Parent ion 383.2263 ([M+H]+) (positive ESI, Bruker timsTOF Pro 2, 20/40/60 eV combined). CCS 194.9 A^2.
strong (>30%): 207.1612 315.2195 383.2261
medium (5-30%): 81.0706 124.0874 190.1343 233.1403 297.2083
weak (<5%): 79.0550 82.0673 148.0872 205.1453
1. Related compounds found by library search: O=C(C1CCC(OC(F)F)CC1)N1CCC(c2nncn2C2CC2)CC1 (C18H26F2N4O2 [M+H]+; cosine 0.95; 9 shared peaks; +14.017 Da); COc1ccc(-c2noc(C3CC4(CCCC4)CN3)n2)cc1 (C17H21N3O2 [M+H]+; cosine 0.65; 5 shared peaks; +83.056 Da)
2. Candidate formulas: C22H30N4S (-0.2 ppm), C18H35FO5S (+0.3 ppm), C16H29F3N4O3 (-0.4 ppm), C21H32ClFN2O (+0.8 ppm), C19H28F2N4O2 (+2.6 ppm); 53 CHNOPSFCl formulas within 10 ppm
3. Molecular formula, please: C19H28F2N4O2
4. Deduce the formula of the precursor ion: C19H29F2N4O2+
5. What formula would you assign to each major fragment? 233.1403 C12H17N4O+, 205.1453 C11H17N4+, 190.1343 C11H16N3+, 124.0874 C6H10N3+, 81.0706 C6H9+
6. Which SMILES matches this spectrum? O=C(C1CCC(OC(F)F)CC1)N1CCC(c2nnc3n2CCCC3)CC1
